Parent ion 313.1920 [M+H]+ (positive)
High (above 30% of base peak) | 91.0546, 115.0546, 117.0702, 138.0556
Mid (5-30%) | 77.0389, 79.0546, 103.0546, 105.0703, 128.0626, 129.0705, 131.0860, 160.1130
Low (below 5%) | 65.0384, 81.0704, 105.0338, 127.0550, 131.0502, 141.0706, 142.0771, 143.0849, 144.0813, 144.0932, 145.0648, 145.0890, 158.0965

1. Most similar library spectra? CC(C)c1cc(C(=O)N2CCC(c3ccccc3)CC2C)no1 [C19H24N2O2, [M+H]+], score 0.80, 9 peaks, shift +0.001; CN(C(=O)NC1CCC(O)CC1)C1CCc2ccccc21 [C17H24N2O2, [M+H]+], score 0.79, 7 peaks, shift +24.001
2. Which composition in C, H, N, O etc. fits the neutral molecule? C19H24N2O2
3. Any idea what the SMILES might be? CC(C)c1cc(C(=O)N2CCC(C)(c3ccccc3)CC2)no1
4. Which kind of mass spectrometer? Bruker timsTOF Pro 2
5. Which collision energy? 60 eV
6. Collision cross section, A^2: 180.1
